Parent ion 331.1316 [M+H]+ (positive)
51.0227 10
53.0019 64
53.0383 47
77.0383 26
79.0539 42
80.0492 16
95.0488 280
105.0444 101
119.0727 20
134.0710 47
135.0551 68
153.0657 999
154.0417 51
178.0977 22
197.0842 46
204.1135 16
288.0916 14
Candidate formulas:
C17H27ClS2 (+0.2 ppm), C12H24F2N2O2S2 (-1.2 ppm), C17H19ClN4O (-1.3 ppm), C12H16F2N6O3 (-2.6 ppm), C13H28FO2PS2 (-2.8 ppm); 32 CHNOPSFCl formulas within 5 ppm
Predicted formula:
C17H19ClN4O
Telltale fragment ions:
77.0383 = phenyl
Compound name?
1-(4-CHLOROPHENYL)-4-(3-CYCLOPROPYL-1H-PYRAZOLE-5-CARBONYL)PIPERAZINE
Structure, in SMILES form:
O=C(c1cc(C2CC2)[nH]n1)N1CCN(c2ccc(Cl)cc2)CC1
Instrument:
Orbitrap ID-X
CE:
NCE 60
